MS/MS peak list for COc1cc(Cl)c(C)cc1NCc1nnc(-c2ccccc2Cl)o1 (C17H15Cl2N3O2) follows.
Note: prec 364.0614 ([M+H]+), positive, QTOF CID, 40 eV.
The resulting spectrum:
Product m/z  intensity    Ion
--------------------------------------
138.9950     223          C7H4ClO+
168.0215     255          C8H7ClNO+
169.0293     997
170.0267     178
181.0169     373          C8H6ClN2O+
184.0530     1000         C9H11ClNO+
